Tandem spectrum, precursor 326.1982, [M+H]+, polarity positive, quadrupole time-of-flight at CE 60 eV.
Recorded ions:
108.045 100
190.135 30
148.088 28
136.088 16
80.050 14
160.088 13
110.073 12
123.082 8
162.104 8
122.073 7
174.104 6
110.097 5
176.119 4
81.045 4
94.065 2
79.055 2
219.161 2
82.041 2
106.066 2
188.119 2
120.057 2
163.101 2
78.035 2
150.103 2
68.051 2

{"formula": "C18H23N5O", "smiles": "Cc1c[nH]cc1C(=O)N1CC(c2nc(C3CC3)n[nH]2)C(C2CC2)C1"}
